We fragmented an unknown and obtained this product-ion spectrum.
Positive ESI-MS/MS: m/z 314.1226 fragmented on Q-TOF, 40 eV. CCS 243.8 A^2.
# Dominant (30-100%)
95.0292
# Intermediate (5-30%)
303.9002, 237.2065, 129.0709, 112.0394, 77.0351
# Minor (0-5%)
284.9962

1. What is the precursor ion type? [M+H]+
2. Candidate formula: C15H20FNO3S
3. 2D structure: CN(C(=O)c1cccc(F)c1)C1CCCCC1S(C)(=O)=O
